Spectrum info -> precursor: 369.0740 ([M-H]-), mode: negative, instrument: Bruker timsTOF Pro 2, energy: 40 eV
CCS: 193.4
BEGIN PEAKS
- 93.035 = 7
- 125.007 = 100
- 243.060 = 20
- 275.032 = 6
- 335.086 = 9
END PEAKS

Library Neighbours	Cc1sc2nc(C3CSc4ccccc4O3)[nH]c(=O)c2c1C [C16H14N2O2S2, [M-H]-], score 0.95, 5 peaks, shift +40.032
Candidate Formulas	C19H18N2O2S2 (+0.8 ppm), C17H20FO4PS (+2.4 ppm), C11H15ClN10OS (-7.2 ppm); 161 CHNOPSFCl formulas within 10 ppm
Formula	C19H18N2O2S2
Smiles	O=c1[nH]c(C2CSc3ccccc3O2)nc2sc3c(c12)CCCCC3
